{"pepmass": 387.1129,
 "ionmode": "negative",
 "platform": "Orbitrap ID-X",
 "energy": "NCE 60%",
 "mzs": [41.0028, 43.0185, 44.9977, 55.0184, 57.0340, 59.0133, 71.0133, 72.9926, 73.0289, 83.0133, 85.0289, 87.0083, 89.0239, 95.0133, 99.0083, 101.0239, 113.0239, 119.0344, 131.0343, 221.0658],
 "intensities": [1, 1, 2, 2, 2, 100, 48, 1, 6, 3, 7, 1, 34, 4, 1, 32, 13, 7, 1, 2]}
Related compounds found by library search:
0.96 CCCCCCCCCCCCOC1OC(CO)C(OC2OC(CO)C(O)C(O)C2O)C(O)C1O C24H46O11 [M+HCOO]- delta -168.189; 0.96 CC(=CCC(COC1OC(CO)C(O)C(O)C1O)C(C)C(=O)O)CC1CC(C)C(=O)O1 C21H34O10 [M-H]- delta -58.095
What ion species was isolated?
[M+HCOO]-
Monoisotopic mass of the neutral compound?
342.1162
Possible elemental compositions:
C13H23FO7S (-0.5 ppm), C12H21F2N2O5P (-2.7 ppm), C12H22O11 (-4.4 ppm); 36 CHNOPSFCl formulas within 5 ppm
Molecular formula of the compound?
C12H22O11
Assigned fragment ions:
89.0239 C3H5O3-; 71.0133 C3H3O2-; 59.0133 C2H3O2-
Neutral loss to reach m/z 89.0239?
C10H18O10
What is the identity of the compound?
6-O-alpha-D-glucopyranosyl-beta-D-fructofuranose
Assigned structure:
OCC1OC(OCC2OC(O)(CO)C(O)C2O)C(O)C(O)C1O
